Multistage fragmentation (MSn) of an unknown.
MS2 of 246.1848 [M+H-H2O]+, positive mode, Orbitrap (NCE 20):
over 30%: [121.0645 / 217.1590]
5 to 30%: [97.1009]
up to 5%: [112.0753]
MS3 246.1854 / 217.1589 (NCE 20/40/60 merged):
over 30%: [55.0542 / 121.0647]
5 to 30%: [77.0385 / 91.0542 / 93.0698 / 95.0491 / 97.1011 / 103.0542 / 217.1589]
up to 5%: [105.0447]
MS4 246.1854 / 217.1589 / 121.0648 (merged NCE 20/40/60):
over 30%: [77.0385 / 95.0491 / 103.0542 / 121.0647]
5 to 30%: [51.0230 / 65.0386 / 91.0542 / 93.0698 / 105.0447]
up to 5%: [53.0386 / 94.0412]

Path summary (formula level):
C16H24NO+, minus CH3N gives C15H21O+, minus C7H12 gives C8H9O+
- Top-ranked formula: C16H25NO2
- Proposed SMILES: NCCC(O)c1cccc(OCC2CCCCC2)c1
- Identified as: Emixustat
